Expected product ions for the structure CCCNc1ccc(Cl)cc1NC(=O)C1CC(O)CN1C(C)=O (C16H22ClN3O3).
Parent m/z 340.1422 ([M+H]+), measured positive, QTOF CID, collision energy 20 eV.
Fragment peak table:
**large, above 30% of base peak** 128.071 [C6H10NO2+],156.066 [C7H10NO3+],322.133 [C16H21ClN3O2+],340.143 [C16H23ClN3O3+]
**medium, 5-30%** 86.060 [C4H8NO+]
**small, below 5%** 280.121 [C14H19ClN3O+]
